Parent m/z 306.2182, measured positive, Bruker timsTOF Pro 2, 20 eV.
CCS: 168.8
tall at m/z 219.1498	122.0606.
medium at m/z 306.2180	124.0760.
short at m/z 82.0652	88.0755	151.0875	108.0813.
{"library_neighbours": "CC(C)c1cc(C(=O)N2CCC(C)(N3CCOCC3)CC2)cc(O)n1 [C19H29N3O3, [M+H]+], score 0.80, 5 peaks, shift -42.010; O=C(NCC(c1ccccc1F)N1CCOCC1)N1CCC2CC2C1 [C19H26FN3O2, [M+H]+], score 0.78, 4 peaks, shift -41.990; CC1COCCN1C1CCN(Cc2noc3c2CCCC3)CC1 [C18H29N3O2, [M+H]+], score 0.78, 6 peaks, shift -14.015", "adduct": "[M+H]+", "candidate_formulas": "C17H27N3O2 (+2.0 ppm), C16H32ClNO2 (-4.0 ppm), C10H24FN9O (+7.0 ppm); 10 CHNOPSFCl formulas within 10 ppm", "formula": "C17H27N3O2", "precursor_ion": "C17H28N3O2+", "fragments": "219.1498 C13H19N2O+; 124.0760 C7H10NO+; 122.0606 C7H8NO+", "neutral_losses": "C4H9NO (morpholine) to 219.1498", "smiles": "Cc1ccc(C(=O)N2CCC(C)(N3CCOCC3)CC2)n1C"}
